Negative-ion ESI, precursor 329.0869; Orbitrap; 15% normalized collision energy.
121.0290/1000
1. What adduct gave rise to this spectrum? [M+HCOO]-
2. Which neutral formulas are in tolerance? C10H8N10O (+1.6 ppm), C14H15ClF2N2 (-1.7 ppm), C11H22Cl2N2S (+2.2 ppm), C13H16O7 (-3.2 ppm); 17 CHNOPSFCl formulas within 5 ppm
3. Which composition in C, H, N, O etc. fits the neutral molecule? C13H16O7
4. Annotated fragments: 121.0290 C7H5O2-
5. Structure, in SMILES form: O=Cc1ccc(OC2OC(CO)C(O)C(O)C2O)cc1
6. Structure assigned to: Helicide
